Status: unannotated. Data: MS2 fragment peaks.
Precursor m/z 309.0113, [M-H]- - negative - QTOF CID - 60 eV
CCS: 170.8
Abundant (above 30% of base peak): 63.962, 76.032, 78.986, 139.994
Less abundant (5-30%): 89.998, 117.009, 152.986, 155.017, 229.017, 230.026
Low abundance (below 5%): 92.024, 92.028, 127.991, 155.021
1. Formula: C13H11ClN2O3S
2. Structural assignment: CS(=O)(=O)c1ccc(C(=O)Nc2ccc(Cl)cn2)cc1
